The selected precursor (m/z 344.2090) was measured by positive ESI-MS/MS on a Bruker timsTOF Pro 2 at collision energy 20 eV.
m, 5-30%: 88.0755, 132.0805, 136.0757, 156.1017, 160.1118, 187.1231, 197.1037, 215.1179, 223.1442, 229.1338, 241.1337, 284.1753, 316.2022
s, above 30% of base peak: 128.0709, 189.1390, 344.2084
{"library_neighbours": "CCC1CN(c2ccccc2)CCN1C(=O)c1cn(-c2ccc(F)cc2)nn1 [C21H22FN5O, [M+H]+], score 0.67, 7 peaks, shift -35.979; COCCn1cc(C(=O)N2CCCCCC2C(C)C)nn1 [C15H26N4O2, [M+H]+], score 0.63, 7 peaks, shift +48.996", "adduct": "[M+H]+", "neutral_mass": "343.2008", "candidate_formulas": "C12H31Cl2N7 (-0.2 ppm), C18H25N5O2 (+2.6 ppm), C18H33NOS2 (+4.0 ppm), C12H27F2N5O4 (-4.0 ppm), C15H29N5O2S (-7.2 ppm); 28 CHNOPSFCl formulas within 10 ppm", "formula": "C18H25N5O2", "fragments": "215.1179 C13H15N2O+, 197.1037 C8H13N4O2+, 189.1390 C12H17N2+", "smiles": "c1ccc(N2CCN(C(=O)c3cn(CCOC)nn3)C(CC)C2)cc1", "name": "2-ethyl-1-[1-(2-methoxyethyl)-1H-1,2,3-triazole-4-carbonyl]-4-phenylpiperazine"}
